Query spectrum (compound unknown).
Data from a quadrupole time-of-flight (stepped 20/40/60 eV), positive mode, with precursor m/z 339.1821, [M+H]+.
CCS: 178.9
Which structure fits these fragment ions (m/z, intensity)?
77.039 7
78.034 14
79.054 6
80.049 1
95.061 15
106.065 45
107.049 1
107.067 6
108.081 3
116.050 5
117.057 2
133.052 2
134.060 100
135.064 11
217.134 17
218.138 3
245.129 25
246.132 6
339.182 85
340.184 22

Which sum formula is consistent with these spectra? C19H22N4O2. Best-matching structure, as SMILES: CCc1cnccc1C(=O)N1CCCC(C(=O)Nc2ccccn2)C1.
